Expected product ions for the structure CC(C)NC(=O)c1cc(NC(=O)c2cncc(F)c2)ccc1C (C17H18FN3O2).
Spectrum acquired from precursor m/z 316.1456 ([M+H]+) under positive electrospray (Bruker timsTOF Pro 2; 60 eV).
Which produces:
HIGH (> 30 %): m/z 96.0248; 124.0196
MID (5–30 %): m/z 76.0186; 77.0391
LOW (≤ 5 %): m/z 79.0546; 98.0405; 185.0617; 186.0601
Collision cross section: 180.7
